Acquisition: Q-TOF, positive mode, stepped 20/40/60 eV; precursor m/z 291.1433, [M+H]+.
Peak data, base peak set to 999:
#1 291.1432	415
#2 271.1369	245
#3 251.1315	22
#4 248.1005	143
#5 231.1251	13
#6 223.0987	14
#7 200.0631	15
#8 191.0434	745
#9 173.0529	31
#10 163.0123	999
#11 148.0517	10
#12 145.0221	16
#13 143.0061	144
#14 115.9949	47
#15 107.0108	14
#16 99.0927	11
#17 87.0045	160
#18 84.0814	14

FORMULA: C12H17F3N4O
SMILES: CCn1ncc(C(=O)N2CCCNCC2)c1C(F)(F)F
